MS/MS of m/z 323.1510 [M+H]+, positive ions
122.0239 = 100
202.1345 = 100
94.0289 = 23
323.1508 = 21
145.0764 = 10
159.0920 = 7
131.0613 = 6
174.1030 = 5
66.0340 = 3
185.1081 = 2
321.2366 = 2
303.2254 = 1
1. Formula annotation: C18H18N4O2
2. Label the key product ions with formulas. 202.1345 C12H16N3+; 122.0239 C6H4NO2+; 94.0289 C5H4NO+
3. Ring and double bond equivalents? 12
4. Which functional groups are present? amide, aniline nitrogen, nitrile, benzene ring, pyridine
5. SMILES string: N#Cc1ccccc1N1CCCN(C(=O)c2ccc(O)nc2)CC1
6. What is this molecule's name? 2-[4-(6-hydroxypyridine-3-carbonyl)-1,4-diazepan-1-yl]benzonitrile
7. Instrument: Bruker timsTOF Pro 2
8. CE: stepped 20/40/60 eV
9. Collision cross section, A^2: 174.6
